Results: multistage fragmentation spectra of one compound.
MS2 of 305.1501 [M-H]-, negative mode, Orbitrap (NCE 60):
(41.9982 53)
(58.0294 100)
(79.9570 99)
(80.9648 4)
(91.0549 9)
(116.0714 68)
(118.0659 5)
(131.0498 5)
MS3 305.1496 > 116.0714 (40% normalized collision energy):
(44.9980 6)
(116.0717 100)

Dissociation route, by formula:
C16H21N2O4- -(C11H11NO2)-> C5H10NO2-
formula: C16H22N2O4
name: acetyl-phenylalanylvaline
smiles: CC(=O)NC(Cc1ccccc1)C(=O)NC(C(=O)O)C(C)C
